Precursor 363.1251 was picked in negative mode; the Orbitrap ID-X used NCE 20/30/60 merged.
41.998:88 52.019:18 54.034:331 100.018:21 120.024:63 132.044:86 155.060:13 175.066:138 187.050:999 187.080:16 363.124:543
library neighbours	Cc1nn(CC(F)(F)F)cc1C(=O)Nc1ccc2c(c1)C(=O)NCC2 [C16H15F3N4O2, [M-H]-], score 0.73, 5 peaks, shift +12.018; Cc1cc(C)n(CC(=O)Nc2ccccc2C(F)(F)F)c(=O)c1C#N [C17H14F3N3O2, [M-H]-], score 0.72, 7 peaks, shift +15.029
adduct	[M-H]-
neutral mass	364.1336
candidate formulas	C17H23F3O3S (+1.0 ppm), C14H22ClFN4O4 (+2.8 ppm), C20H17FN4O2 (-3.2 ppm); 51 CHNOPSFCl formulas within 5 ppm
formula	C20H17FN4O2
diagnostic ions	41.998 = cyanate
smiles	Cn1nc(-c2ccc(F)cc2)cc1C(=O)Nc1ccc2c(c1)C(=O)NCC2
